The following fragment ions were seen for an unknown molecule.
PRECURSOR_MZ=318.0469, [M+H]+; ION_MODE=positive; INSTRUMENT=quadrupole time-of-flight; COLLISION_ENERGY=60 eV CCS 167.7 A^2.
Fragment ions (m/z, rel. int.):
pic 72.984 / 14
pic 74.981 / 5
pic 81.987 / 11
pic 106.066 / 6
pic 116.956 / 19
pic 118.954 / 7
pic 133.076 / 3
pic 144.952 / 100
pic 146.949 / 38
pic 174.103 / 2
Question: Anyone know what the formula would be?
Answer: C15H12ClN3OS
Question: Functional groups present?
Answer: amide, benzene ring, thiophene, pyrazole, aryl chloride
Question: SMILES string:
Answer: Cc1cc(NC(=O)c2sccc2Cl)n(-c2ccccc2)n1
